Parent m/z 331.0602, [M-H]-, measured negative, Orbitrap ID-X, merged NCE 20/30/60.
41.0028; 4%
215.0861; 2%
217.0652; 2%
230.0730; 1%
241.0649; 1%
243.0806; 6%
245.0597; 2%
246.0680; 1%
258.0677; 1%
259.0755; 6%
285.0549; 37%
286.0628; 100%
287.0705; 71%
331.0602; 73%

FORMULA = C20H12O5
FRAGMENTS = 287.0705 C19H11O3-, 286.0628 C19H10O3-, 285.0549 C19H9O3-, 259.0755 C18H11O2-, 243.0806 C18H11O-, 41.0028 C2HO-
CLASS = Benzopyrans / 1-benzopyrans
NAME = fluorescein
SMILES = O=C1OC2(c3ccc(O)cc3Oc3cc(O)ccc32)c2ccccc21
